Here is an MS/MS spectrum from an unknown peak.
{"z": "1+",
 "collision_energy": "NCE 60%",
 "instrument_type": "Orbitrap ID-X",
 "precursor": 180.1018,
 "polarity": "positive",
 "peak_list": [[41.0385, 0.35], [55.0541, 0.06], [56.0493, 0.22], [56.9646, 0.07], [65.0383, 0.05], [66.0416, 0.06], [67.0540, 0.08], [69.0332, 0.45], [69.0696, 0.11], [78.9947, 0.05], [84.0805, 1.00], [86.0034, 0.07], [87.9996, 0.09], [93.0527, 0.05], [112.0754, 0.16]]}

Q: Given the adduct [M+H-H2O]+, what is the neutral mass? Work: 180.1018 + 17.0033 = 197.1051 Da.
3 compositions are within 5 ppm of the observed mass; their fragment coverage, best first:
C10H15NO3 -0.5 ppm, 87%
C5H16ClN5O +3.8 ppm, 61%
With C10H15NO3, the peak at m/z 69.0332 becomes C4H5O+; with C5H16ClN5O it stays unassigned.
Chosen: C10H15NO3. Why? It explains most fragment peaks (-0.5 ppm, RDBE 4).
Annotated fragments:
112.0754 C6H10NO+, loss of C4H4O
84.0805 C5H10N+, loss of C5H4O2; tetrahydropyridinium (piperidine type)
69.0696 C5H9+, loss of C5H5NO2
69.0332 C4H5O+, loss of C6H9NO
67.0540 C5H7+, loss of C5H7NO2
65.0383 C5H5+, loss of C5H9NO2
56.0493 C3H6N+, loss of C7H8O2
55.0541 C4H7+, loss of C6H7NO2
41.0385 C3H5+, loss of C7H9NO2
This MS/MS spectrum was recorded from O=C(O)C1CCCN(C(=O)C2CC2)C1, which has the formula C10H15NO3.
